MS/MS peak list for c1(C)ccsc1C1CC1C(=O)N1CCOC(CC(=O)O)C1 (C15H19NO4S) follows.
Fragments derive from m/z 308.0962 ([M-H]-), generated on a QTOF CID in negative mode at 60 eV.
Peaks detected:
+++, > 30 %:
122.0205 [C7H6S-]
++, 5–30 %:
97.0108 [C5H5S-], 135.0240, 137.0432 [C8H9S-]
+, ≤ 5 %:
108.0456 [C6H6NO-], 135.0303, 181.0375 [C8H7NO4-]
